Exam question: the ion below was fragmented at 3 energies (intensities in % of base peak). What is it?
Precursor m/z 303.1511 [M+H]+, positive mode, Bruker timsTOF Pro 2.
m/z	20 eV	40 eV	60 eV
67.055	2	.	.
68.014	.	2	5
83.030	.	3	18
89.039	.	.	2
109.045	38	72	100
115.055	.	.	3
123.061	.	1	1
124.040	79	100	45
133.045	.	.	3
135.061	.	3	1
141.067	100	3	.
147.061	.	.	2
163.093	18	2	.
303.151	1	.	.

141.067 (C6H9N2O2+) is most intense at low collision energy but is overtaken by 109.045 (C7H6F+) at high collision energy.
fragments	163.093 C11H12F+; 141.067 C6H9N2O2+; 124.040 C6H6NO2+; 109.045 C7H6F+
formula	C17H19FN2O2
smiles	CCc1ocnc1C(=O)NC1(Cc2cccc(F)c2)CCC1
name	5-ethyl-N-{1-[(3-fluorophenyl)methyl]cyclobutyl}-1,3-oxazole-4-carboxamide
